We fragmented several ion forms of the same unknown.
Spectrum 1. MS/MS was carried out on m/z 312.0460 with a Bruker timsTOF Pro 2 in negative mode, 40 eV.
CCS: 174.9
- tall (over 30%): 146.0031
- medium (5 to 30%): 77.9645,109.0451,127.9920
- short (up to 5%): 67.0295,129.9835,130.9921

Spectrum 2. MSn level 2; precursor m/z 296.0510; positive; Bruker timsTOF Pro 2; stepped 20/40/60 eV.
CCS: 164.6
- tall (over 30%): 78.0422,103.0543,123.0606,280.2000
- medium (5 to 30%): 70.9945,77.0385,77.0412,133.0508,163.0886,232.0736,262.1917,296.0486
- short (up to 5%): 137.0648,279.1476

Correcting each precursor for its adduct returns 313.0533 from 312.0460 as [M-H]-; 313.0543 from 296.0510 as [M+H-H2O]+.
Suggest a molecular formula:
C12H12FN3O4S
What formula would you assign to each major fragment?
from the [M-H]- precursor, 146.0031 C3H4N3O2S-, 130.9921 C3H3N2O2S-, 127.9920 C3H2N3OS-, 109.0451 C7H6F-, 77.9645 NO2S-
Any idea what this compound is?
5-{[2-(2-fluorophenyl)ethyl]sulfamoyl}-1H-pyrazole-4-carboxylic acid
Canonical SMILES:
C(Cc1ccccc1F)NS(=O)(=O)c1[nH]ncc1C(=O)O
